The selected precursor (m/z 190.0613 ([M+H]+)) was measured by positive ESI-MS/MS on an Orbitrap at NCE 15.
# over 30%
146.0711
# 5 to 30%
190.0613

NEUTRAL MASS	189.0538
PRECURSOR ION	C9H8N3O2+
FRAGMENTS	146.0711 C8H8N3+
FORMULA	C9H7N3O2
RDBE	8
SMILES	O=C(O)c1cc(-n2ccnc2)ccn1
